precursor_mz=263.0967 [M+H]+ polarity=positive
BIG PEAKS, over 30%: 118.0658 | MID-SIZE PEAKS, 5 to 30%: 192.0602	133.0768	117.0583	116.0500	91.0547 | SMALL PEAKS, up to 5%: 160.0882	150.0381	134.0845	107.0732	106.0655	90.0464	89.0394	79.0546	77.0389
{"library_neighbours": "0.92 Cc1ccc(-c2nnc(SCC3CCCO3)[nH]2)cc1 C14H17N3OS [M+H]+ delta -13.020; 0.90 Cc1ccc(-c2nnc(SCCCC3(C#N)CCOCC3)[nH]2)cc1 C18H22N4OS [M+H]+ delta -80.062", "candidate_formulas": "C12H14N4OS (+2.3 ppm), C17H11FN2 (-4.6 ppm), C9H12F2N4O3 (+6.4 ppm); 23 CHNOPSFCl formulas within 10 ppm", "formula": "C12H14N4OS", "fragments": "192.0602 C9H10N3S+, 91.0547 C7H7+", "smiles": "Cc1ccc(-c2nnc(SCCC(N)=O)[nH]2)cc1", "instrument": "Bruker timsTOF Pro 2", "collision_energy": "60 eV", "ccs": "159.5"}
